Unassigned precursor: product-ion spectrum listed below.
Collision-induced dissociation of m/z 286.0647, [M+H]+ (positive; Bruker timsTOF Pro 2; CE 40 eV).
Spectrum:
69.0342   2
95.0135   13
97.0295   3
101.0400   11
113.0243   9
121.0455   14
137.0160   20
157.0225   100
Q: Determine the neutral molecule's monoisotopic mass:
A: 285.0568
Q: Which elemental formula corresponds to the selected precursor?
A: C13H14ClFNO3+
Q: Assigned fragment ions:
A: 157.0225 C8H7ClF+, 121.0455 C8H6F+, 113.0243 C5H5O3+
Q: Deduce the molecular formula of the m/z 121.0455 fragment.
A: C8H6F+
Q: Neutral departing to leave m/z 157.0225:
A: C5H7NO3
Q: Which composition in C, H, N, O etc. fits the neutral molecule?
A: C13H13ClFNO3
Q: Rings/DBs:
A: 7
Q: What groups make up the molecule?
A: carboxylic acid, amide, benzene ring, aryl fluoride, aryl chloride
Q: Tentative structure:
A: O=C(O)C1(C(=O)NCCc2c(F)cccc2Cl)CC1
